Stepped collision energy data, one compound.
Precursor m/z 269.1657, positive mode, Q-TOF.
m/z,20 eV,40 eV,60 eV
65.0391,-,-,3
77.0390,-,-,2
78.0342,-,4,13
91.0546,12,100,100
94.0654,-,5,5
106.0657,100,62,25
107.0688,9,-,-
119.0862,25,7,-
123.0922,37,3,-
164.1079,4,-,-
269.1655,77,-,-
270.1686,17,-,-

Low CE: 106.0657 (C7H8N+) most intense. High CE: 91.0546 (C7H7+) most intense.
adduct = [M+H]+
formula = C17H20N2O
smiles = CCC(C(=O)NCCc1ccccn1)c1ccccc1
